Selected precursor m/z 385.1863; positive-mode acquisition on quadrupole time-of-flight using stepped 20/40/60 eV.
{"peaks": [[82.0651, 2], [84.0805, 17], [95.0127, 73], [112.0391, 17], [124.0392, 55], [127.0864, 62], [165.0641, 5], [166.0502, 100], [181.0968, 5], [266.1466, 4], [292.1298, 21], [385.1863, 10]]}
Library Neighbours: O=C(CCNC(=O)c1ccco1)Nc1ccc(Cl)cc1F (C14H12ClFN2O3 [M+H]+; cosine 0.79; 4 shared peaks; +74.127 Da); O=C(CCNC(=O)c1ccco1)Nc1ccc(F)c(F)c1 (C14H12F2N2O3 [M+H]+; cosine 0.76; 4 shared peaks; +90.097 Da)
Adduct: [M+H]+
Candidate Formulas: C20H24N4O4 (-1.9 ppm), C14H33N4O2PS2 (+2.0 ppm), C16H28N6OS2 (+6.3 ppm); 80 CHNOPSFCl formulas within 10 ppm
Formula: C20H24N4O4
Precursor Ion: C20H25N4O4+
Fragments: 166.0502 C8H8NO3+; 127.0864 C6H11N2O+; 95.0127 C5H3O2+
Diagnostic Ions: 84.0805 = tetrahydropyridinium (piperidine type)
Rdbe: 11
Name: 4-{3-[(furan-2-yl)formamido]propanamido}-N-phenylpiperidine-1-carboxamide
Smiles: O=C(CCNC(=O)c1ccco1)NC1CCN(C(=O)Nc2ccccc2)CC1
